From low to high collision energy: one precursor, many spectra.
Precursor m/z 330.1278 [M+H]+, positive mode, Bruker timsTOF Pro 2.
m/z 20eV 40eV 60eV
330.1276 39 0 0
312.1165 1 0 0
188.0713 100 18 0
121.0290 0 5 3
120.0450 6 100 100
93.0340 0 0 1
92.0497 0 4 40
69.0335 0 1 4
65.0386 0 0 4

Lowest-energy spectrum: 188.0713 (C11H10NO2+) on top. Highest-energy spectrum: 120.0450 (C7H6NO+) on top.
{"fragments": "188.0713 C11H10NO2+, 120.0450 C7H6NO+, 92.0497 C6H6N+", "formula": "C17H19N3O2S", "smiles": "CC(C)c1cnc(NC(=O)c2ccc(NC(=O)C3CC3)cc2)s1", "name": "4-cyclopropaneamido-N-[5-(propan-2-yl)-1,3-thiazol-2-yl]benzamide"}
